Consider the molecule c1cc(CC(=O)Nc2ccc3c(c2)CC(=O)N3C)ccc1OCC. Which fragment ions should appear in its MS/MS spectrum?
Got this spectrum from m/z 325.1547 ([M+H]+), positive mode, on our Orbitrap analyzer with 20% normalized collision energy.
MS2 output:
strong (>30%): 325.1541 [C19H21N2O3+]
medium (5-30%): 135.0802 [C9H11O+] 163.0864 [C9H11N2O+]
weak (<5%): 297.1598 [C18H21N2O2+]
